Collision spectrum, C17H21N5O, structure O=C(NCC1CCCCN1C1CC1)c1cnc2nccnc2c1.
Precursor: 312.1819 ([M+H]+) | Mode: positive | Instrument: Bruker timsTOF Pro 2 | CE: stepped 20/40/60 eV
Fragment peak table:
s over 30%:
312.182 [C17H22N5O+]
m 5 to 30%:
79.054 [C6H7+], 81.070 [C6H9+], 103.030, 124.113 [C8H14N+], 130.041 [C7H4N3+], 132.056 [C7H6N3+], 138.128 [C9H16N+], 153.139 [C9H17N2+], 158.036 [C8H4N3O+], 160.051 [C8H6N3O+], 255.124 [C14H15N4O+]
w up to 5%:
70.065 [C4H8N+], 77.039 [C6H5+], 84.081 [C5H10N+], 96.081 [C6H10N+], 112.113 [C7H14N+], 175.062 [C8H7N4O+]
